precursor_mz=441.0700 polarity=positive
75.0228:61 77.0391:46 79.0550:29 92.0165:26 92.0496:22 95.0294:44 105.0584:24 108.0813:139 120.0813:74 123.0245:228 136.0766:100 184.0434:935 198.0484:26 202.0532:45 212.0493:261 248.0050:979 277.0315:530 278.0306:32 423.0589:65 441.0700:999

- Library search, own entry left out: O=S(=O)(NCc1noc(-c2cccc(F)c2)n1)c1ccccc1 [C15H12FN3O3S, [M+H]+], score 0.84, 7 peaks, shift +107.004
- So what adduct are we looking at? [M+H]+
- What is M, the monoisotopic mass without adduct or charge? 440.0624
- Which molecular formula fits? C17H17FN4O5S2
- Parent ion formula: C17H18FN4O5S2+
- Major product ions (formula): 423.0589 C17H16FN4O4S2+; 248.0050 C8H10NO4S2+; 75.0228 C6H3+
- Substance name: N4-{[5-(3-fluorophenyl)-1,2,4-oxadiazol-3-yl]methyl}-N1,N1-dimethylbenzene-1,4-disulfonamide
- Annotated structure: c1(S(=O)(=O)NCc2noc(-c3cccc(F)c3)n2)ccc(S(=O)(=O)N(C)C)cc1
- Instrument: Bruker timsTOF Pro 2
- Which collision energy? 20/40/60 eV combined
- Collision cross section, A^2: 206.3
